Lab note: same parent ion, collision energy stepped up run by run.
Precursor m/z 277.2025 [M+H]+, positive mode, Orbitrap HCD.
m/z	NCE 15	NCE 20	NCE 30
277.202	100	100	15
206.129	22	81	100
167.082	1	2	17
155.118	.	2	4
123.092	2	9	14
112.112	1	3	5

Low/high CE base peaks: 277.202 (C15H25N4O+) / 206.129 (C11H16N3O+).
Question: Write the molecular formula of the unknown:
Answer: C15H24N4O
Question: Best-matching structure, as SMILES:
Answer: c1(C(=O)NCC(C)N2CCCC2)ncc2n1CCCC2
